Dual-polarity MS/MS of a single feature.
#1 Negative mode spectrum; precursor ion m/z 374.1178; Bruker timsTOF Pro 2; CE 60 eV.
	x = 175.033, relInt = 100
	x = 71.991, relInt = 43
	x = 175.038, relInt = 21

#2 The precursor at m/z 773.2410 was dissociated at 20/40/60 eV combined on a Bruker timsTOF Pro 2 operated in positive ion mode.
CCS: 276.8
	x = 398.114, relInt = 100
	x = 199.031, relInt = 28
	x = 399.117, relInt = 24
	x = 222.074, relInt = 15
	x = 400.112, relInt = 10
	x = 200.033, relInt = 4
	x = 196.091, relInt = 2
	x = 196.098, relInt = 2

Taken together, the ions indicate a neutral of 375.1251 from 374.1178 as [M-H]-, 375.1259 from 773.2410 as [2M+Na]+.
formula: C18H21N3O4S
fragments: from the [M-H]- precursor, 175.033 C9H7N2S-
smiles: COC(=O)CC1(NC(=O)Nc2ncc(-c3ccccc3)s2)CCOCC1
